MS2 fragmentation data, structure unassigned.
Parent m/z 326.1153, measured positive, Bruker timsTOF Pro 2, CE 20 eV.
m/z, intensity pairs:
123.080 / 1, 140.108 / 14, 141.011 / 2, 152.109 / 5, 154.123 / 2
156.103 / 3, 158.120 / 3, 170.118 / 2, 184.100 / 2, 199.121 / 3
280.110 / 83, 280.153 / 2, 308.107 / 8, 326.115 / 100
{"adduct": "[M+H]+", "neutral_losses": "H2O (water) to 308.107, CH2O2 (formic acid (or H2O + CO)) to 280.110", "formula": "C16H20ClNO4", "smiles": "O=C(O)CC1CCCN(C(=O)COc2ccc(Cl)cc2)CC1"}
